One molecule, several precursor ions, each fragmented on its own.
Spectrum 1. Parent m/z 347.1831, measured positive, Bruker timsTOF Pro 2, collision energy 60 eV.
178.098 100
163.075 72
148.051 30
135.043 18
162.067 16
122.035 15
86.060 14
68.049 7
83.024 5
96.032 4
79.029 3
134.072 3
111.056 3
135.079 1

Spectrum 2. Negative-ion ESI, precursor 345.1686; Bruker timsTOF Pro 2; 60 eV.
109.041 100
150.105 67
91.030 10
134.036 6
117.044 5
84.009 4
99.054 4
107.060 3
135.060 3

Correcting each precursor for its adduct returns 346.1758 from 347.1831 as [M+H]+, 346.1759 from 345.1686 as [M-H]-.
Formula: C16H22N6O3
Fragments: from the [M-H]- precursor, 150.105 C8H12N3-; 134.036 C6H4N3O-; 117.044 C7H5N2-; 109.041 C5H5N2O-; 91.030 C5H3N2-
Smiles: N(C(=O)N1CC(O)CC1c1nc(C)no1)c1ccc(C(C)(C)C)nn1
Name: (2R,4S)-N-(6-tert-butylpyridazin-3-yl)-4-hydroxy-2-(3-methyl-1,2,4-oxadiazol-5-yl)pyrrolidine-1-carboxamide
